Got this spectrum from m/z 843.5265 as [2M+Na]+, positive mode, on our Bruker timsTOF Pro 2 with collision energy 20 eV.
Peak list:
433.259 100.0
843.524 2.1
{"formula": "C24H34N4O2"}
